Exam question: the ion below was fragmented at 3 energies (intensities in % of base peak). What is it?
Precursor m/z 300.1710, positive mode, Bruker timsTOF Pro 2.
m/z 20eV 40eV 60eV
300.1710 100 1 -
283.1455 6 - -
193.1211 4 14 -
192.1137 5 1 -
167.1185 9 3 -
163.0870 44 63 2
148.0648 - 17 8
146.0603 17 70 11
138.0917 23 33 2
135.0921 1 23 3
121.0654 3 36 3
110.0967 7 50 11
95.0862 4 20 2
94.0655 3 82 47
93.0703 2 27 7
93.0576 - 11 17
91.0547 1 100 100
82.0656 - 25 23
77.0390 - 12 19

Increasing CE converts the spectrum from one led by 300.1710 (C17H22N3O2+) to one led by 91.0547 (C7H7+).
{"adduct": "[M+H]+", "fragments": "163.0870 C9H11N2O+; 148.0648 C8H8N2O+; 146.0603 C9H8NO+; 135.0921 C8H11N2+; 121.0654 C8H9O+; 110.0967 C7H12N+; 95.0862 C7H11+; 94.0655 C6H8N+", "formula": "C17H21N3O2", "smiles": "Cc1ccccc1OCc1noc(C2CC3CCC2NC3)n1", "name": "6-{3-[(2-methylphenoxy)methyl]-1,2,4-oxadiazol-5-yl}-2-azabicyclo[2.2.2]octane"}
